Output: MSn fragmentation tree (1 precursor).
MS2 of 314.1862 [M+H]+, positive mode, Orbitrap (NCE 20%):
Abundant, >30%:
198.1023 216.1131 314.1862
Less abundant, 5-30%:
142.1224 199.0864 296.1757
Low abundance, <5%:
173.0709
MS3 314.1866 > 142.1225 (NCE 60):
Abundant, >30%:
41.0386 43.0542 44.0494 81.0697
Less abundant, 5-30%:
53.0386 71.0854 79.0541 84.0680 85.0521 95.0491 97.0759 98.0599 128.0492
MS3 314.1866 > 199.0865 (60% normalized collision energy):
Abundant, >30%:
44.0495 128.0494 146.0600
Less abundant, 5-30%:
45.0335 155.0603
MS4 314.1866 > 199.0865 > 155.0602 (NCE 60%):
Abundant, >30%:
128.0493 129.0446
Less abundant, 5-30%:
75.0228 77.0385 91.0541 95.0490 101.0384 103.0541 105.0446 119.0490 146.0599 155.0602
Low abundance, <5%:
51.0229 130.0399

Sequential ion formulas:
C18H24N3O2+ -(C10H8N2O)-> C8H16NO+
C18H24N3O2+ -(C6H13NO)-> C12H11N2O+ -(C2H4O)-> C10H7N2+
{"formula": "C18H23N3O2", "smiles": "CC(C)CCC(=O)NCCNC(=O)c1ccc2ccccc2n1", "name": "N-{2-[(4-methylpentanoyl)amino]ethyl}-2-quinolinecarboxamide"}
